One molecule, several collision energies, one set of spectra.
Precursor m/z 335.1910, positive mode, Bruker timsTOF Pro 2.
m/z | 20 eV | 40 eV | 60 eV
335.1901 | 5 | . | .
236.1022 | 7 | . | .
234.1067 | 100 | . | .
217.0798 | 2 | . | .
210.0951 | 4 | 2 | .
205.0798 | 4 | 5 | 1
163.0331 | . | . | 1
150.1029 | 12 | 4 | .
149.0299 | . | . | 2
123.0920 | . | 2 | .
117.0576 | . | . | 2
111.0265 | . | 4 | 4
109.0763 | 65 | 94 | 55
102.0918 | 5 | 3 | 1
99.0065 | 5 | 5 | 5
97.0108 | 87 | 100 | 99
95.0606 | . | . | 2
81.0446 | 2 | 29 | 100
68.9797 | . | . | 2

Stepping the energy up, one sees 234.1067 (C12H16N3S+) lose its lead to 81.0446 (C4H5N2+).
ADDUCT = [M+H]+
FRAGMENTS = 234.1067 C12H16N3S+, 150.1029 C8H12N3+, 109.0763 C6H9N2+, 97.0108 C5H5S+, 81.0446 C4H5N2+
FORMULA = C17H26N4OS
SMILES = CCn1cc(CNCC(c2cccs2)N2CCOC(C)C2)cn1
